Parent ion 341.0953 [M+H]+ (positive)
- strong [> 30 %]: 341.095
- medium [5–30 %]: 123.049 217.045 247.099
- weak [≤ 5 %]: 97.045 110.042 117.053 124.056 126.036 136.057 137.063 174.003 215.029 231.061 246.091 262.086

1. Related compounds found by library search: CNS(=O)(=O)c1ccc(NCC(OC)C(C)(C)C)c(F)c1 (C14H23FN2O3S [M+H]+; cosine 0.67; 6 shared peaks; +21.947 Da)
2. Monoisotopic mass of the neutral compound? 340.0869
3. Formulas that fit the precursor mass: C19H9FN6 (+2.2 ppm), C13H16F4N2O2S (+3.4 ppm), C13H13F5N2O3 (+10.0 ppm); 97 CHNOPSFCl formulas within 10 ppm
4. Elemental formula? C13H16F4N2O2S
5. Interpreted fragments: 246.091 C12H12F4N+, 231.061 C9H12FN2O2S+, 174.003 C6H5FNO2S+, 124.056 C7H7FN+, 97.045 C6H6F+
6. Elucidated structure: CNS(=O)(=O)c1ccc(N2CCCC(C(F)(F)F)C2)c(F)c1
7. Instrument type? Bruker timsTOF Pro 2
8. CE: stepped 20/40/60 eV
9. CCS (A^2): 174.5
